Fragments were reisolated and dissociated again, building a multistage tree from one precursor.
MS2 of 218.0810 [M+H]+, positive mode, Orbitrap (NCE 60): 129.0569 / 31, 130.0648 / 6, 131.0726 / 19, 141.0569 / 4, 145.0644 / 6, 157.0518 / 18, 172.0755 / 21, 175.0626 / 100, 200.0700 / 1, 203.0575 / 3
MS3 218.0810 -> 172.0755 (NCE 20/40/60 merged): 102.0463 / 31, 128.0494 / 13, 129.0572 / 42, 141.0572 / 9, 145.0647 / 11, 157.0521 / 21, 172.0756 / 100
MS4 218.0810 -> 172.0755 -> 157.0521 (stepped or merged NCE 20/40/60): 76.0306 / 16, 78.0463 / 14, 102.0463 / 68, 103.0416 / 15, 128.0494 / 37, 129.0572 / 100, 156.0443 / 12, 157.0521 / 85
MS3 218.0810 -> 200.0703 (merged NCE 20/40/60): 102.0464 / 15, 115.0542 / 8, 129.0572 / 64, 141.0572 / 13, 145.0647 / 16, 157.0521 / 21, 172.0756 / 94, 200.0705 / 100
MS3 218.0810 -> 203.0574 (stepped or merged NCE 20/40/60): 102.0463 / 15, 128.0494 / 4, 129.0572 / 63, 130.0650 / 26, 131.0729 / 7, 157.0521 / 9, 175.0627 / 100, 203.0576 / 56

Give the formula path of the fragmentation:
C12H12NO3+ -(CH2O2)-> C11H10NO+ -(CH3)-> C10H7NO+
C12H12NO3+ -(H2O)-> C12H10NO2+
C12H12NO3+ -(CH3)-> C11H9NO3+
Q: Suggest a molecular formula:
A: C12H11NO3
Q: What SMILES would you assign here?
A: c1(C)nc2cc(OC)ccc2cc1C(=O)O
Q: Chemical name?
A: 7-methoxy-2-methylquinoline-3-carboxylic acid
